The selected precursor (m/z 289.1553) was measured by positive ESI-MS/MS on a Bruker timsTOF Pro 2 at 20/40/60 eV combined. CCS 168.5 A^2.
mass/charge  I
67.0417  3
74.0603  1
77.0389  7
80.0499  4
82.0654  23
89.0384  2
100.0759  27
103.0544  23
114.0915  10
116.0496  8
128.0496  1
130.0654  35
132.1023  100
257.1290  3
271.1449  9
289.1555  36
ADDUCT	[M+H]+
FORMULA	C16H20N2O3
GROUPS	amide; alcohol; methoxy; nitrile; benzene ring; pyrrolidine
SMILES	COC1CC(CO)N(C(=O)CCc2ccc(C#N)cc2)C1
